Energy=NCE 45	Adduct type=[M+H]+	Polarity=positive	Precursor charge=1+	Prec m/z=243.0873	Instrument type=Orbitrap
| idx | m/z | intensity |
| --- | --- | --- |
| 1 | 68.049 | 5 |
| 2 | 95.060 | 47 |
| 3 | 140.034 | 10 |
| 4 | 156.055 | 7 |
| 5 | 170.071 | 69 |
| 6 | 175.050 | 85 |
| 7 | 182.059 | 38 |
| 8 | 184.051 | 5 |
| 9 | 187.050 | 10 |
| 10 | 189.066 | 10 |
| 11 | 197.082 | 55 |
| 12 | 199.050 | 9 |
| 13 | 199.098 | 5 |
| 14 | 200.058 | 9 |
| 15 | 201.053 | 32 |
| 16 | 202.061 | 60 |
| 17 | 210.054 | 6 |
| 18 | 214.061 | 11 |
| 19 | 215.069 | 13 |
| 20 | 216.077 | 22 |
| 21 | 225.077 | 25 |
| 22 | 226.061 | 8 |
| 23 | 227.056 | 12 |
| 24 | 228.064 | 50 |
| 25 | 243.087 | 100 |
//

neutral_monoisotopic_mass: 242.0804. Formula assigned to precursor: C12H11N4O2+. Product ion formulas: 228.064 C11H8N4O2+; 227.056 C11H7N4O2+; 226.061 C12H8N3O2+; 225.077 C12H9N4O+; 210.054 C11H6N4O+; 199.098 C11H11N4+; 197.082 C11H9N4+; 182.059 C10H6N4+. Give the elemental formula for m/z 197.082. C11H9N4+. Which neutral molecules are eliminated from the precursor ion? CH3 (a methyl radical) to 228.064, H3N (ammonia) to 226.061, H2O (water) to 225.077, CO2 (carbon dioxide) to 199.098. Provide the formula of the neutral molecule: C12H10N4O2. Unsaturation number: 10. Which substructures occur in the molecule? carboxylic acid, pyridine, imidazole, pyrazole. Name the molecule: 2-(1-methyl-1H-pyrazol-4-yl)imidazo[1,2-a]pyridine-7-carboxylic acid. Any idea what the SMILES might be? Cn1cc(-c2cn3ccc(C(=O)O)cc3n2)cn1.
